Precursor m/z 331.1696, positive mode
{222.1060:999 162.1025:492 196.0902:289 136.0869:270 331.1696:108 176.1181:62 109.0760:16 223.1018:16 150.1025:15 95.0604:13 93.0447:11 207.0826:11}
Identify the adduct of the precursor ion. [M+H]+. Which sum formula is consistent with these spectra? C16H22N6S. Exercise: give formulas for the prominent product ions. 222.1060 C11H16N3S+, 196.0902 C9H14N3S+, 176.1181 C10H14N3+, 162.1025 C9H12N3+, 136.0869 C7H10N3+. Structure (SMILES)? N1(c2ccnc(C)n2)CCN(c2cc(CC)nc(SC)n2)CC1. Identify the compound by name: 4-ethyl-6-[4-(2-methylpyrimidin-4-yl)piperazin-1-yl]-2-(methylsulfanyl)pyrimidine. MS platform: Orbitrap ID-X. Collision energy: 45% (normalized).
